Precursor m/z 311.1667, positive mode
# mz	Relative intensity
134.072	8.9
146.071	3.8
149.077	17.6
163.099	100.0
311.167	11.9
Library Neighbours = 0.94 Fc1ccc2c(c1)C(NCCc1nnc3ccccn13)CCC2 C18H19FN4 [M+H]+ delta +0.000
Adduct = [M+H]+
Formula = C18H19FN4
Fragments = 163.099 C8H11N4+, 149.077 C10H10F+, 134.072 C7H8N3+
Groups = secondary amine, benzene ring, pyridine, aryl fluoride
Name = 6-fluoro-N-(2-{[1,2,4]triazolo[4,3-a]pyridin-3-yl}ethyl)-1,2,3,4-tetrahydronaphthalen-1-amine
Smiles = Fc1ccc2c(c1)CCCC2NCCc1nnc2ccccn12
Instrument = Bruker timsTOF Pro 2
Collision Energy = 20 eV
Ccs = 170.4
